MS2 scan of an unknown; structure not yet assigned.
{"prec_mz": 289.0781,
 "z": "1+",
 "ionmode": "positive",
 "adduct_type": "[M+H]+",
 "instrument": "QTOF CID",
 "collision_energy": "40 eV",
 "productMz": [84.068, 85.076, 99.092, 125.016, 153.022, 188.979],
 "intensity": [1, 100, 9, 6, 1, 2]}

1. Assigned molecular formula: C12H17ClN2O2S
2. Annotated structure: Cc1ccc(S(=O)(=O)N2CCNC(C)C2)c(Cl)c1
3. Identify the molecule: 1-(2-chloro-4-methylbenzenesulfonyl)-3-methylpiperazine
